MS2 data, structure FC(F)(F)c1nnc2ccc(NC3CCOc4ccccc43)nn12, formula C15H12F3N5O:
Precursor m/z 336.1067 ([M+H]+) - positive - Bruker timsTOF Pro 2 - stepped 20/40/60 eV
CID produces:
204.0503(100) <C6H5F3N5+>,336.1076(23) <C15H13F3N5O+>,105.0704(19) <C8H9+>,133.0652(18) <C9H9O+>,
184.0435(14) <C6H4F2N5+>,77.0394(3),79.0549(3),103.0548(3),
156.0373(2)
